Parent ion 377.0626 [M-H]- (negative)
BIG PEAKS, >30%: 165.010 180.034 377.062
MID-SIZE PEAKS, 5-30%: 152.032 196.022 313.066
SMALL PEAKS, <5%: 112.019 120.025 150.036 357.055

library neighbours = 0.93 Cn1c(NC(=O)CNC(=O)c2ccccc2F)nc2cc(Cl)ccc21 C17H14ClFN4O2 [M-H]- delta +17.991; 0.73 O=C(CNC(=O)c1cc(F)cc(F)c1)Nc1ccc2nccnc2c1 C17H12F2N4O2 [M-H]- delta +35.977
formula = C17H13ClF2N4O2
smiles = O=C(CNC(=O)c1ccc(F)cc1F)Nc1nc2cc(Cl)ccc2n1C
instrument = Bruker timsTOF Pro 2
collision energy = 20/40/60 eV combined
ccs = 190.3
